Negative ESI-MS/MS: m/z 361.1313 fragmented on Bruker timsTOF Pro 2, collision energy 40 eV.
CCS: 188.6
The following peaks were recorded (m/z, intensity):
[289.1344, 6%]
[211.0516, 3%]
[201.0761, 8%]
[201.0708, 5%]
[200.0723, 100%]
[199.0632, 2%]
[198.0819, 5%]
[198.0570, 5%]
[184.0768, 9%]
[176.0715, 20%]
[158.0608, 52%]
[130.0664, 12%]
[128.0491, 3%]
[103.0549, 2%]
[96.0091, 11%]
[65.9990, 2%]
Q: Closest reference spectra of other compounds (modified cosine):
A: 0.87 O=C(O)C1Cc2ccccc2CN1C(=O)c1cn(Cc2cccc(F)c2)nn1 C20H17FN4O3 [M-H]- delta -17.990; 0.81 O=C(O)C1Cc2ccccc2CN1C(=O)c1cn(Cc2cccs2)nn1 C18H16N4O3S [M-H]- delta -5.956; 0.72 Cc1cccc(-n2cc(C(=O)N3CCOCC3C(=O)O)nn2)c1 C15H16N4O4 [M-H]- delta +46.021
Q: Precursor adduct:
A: [M-H]-
Q: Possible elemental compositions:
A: C14H24Cl2N6O (-0.8 ppm), C20H18N4O3 (+1.9 ppm), C14H28F2O4S2 (-3.1 ppm), C17H19F5N2O (-8.8 ppm), C20H23FO3S (+9.3 ppm); 97 CHNOPSFCl formulas within 10 ppm
Q: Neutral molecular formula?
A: C20H18N4O3
Q: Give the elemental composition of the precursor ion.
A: C20H17N4O3-
Q: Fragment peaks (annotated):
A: 176.0715 C10H10NO2-, 158.0608 C10H8NO-, 130.0664 C9H8N-, 96.0091 C4H2NO2-
Q: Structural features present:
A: carboxylic acid; amide; benzene ring
Q: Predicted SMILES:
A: O=C(O)C1Cc2ccccc2CN1C(=O)c1cn(Cc2ccccc2)nn1
